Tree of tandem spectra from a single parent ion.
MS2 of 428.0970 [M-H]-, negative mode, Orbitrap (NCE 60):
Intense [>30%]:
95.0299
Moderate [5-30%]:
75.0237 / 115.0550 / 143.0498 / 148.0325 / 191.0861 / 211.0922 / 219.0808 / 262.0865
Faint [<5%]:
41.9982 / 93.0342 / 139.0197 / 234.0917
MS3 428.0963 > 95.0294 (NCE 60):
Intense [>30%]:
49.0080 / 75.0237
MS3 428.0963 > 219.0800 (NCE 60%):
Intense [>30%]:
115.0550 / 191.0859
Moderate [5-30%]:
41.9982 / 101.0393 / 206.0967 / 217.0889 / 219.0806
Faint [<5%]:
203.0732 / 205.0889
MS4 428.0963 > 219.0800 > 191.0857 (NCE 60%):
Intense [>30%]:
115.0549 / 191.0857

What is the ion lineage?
C22H19FNO5S- -(C16H15NO5S)-> C6H4F-
C22H19FNO5S- -(C6H8FNO4S)-> C16H11O- -(CO)-> C15H11-
- Which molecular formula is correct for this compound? C22H20FNO5S
- Compound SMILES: Cc1ccc(C(O)=C2C(=O)C(=O)N(C3CCS(=O)(=O)C3)C2c2ccccc2F)cc1
